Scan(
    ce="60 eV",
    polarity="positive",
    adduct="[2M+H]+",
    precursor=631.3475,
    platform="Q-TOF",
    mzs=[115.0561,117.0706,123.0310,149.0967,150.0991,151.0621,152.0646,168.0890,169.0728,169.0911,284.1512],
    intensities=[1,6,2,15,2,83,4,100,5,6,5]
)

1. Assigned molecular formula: C16H21N5O2
2. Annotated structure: COCC(C)(NC(=O)c1nc2n(n1)CCCN2)c1ccccc1
